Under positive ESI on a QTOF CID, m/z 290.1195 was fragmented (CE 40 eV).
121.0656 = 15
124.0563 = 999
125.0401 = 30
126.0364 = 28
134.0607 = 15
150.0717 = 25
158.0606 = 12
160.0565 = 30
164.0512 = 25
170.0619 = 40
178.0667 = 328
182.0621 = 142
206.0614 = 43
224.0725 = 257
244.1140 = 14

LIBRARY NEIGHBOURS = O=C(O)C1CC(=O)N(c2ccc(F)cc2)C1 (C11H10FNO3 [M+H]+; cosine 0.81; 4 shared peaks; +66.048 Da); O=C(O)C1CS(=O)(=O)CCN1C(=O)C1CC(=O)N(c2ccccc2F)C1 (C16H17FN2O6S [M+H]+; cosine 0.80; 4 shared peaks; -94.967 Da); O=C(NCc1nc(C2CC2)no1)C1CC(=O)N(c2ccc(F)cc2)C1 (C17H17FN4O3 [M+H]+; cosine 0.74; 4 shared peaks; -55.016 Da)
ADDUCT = [M+H]+
NEUTRAL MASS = 289.1114
CANDIDATE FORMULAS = C16H16FNO3 (+2.8 ppm), C8H20FN3O5S (+5.0 ppm), C9H19N7S2 (-7.3 ppm), C14H16ClN5 (+9.7 ppm); 30 CHNOPSFCl formulas within 10 ppm
FORMULA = C16H16FNO3
FRAGMENTS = 224.0725 C11H11FNO3+; 206.0614 C11H9FNO2+; 182.0621 C9H9FNO2+; 178.0667 C10H9FNO+; 170.0619 C8H9FNO2+; 124.0563 C7H7FN+
SMILES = O=C(O)Cc1ccc(NC(=O)C2CC3C=CC2C3)cc1F
